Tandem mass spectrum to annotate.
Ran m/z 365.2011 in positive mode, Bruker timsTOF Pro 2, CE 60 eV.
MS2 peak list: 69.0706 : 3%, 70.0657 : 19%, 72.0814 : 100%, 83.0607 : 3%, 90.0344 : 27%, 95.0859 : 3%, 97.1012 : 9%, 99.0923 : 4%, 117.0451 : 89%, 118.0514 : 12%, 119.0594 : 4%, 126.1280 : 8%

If [M+H]+ is correct, the neutral compound is 365.2011 - 1.0073 = 364.1938 Da.
49 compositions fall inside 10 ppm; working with C18H28N4O2S (+1.4 ppm; RDBE 7).
Fragment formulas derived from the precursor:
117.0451 C7H5N2+, loss of C11H24N2O2S
97.1012 C7H13+, loss of C11H16N4O2S
90.0344 C6H4N+, loss of C12H25N3O2S
72.0814 C4H10N+, loss of C14H19N3O2S
70.0657 C4H8N+, loss of C14H21N3O2S
Fragments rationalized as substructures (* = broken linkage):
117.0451 *c1cnc(C)c(C#N)c1
97.1012 *CC1CCCCC1
90.0344 *c1cnc(C)c(*)c1
72.0814 *CCN(C)C
It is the C18H28N4O2S compound drawn as Cc1ncc(S(=O)(=O)N(CCN(C)C)CC2CCCCC2)cc1C#N.
A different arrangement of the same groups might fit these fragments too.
